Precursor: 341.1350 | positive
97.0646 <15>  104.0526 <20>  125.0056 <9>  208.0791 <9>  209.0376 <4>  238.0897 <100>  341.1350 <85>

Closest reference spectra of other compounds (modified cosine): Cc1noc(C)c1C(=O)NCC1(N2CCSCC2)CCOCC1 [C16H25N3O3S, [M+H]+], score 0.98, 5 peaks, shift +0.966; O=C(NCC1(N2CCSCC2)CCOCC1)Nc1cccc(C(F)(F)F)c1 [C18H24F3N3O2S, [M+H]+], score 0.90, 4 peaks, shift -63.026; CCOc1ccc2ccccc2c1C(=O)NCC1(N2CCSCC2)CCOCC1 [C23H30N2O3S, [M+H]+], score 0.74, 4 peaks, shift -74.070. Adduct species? [M+H]+. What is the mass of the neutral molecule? 340.1279. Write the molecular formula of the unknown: C16H24N2O2S2. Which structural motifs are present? amide, tertiary amine, thioether, thiophene. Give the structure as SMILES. Cc1csc(C(=O)NCC2(N3CCSCC3)CCOCC2)c1. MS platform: Orbitrap ID-X. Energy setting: 20% (normalized).
